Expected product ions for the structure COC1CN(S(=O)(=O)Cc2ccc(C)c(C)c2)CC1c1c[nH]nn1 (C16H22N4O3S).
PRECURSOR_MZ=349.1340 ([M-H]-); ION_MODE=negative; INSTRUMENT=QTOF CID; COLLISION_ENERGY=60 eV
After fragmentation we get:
strong (>30%): 107.049 108.057 [C5H6N3-] 135.068 [C6H7N4-] 167.094 [C7H11N4O-]
medium (5-30%): 93.045 [C5H5N2-] 109.028 133.052 [C6H5N4-]
weak (<5%): 78.034 [C5H4N-] 91.029 [C5H3N2-] 104.038 [C6H4N2-]
Ion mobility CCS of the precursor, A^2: 179.5
